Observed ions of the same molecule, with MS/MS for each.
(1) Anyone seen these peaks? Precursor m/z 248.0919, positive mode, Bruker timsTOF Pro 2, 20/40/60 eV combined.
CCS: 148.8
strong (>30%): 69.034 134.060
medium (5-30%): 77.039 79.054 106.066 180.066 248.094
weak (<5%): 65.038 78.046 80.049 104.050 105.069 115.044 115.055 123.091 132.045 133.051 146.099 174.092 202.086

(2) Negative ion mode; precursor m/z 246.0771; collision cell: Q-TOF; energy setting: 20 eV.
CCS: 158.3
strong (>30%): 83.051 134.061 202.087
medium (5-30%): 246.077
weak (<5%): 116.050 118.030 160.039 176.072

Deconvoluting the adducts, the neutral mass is 247.0846 from 248.0919 as [M+H]+, 247.0844 from 246.0771 as [M-H]-.
- Empirical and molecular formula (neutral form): C13H13NO4
- Exercise: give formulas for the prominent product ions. from the [M+H]+ precursor, 180.066 C9H10NO3+; 134.060 C8H8NO+; 106.066 C7H8N+; 79.054 C6H7+; 69.034 C4H5O+
- Candidate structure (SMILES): O=C(C1CC1)N1CC(C(=O)O)Oc2ccccc21
- Assigned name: 4-cyclopropanecarbonyl-3,4-dihydro-2H-1,4-benzoxazine-2-carboxylic acid
